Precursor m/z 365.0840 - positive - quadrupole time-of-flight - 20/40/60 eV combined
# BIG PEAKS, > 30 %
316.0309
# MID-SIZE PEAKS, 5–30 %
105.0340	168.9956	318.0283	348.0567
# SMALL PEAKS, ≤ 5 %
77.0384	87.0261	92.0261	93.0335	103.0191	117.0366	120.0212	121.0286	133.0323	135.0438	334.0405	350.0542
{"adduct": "[M+NH4]+", "candidate_formulas": "C11H17ClF3N3S2 (-0.8 ppm), C13H17NO6S2 (+1.3 ppm), C22H6FN3O (+2.0 ppm), C14H13N5O2S2 (-2.6 ppm), C12H12F2N3O5P (+5.5 ppm); 107 CHNOPSFCl formulas within 10 ppm", "formula": "C13H17NO6S2", "precursor_ion": "C13H21N2O6S2+", "fragments": "348.0567 C13H18NO6S2+; 316.0309 C12H14NO5S2+; 168.9956 C7H5O3S+", "smiles": "COC(=O)c1cccc(S(=O)(=O)NCC2CCS(=O)(=O)C2)c1"}
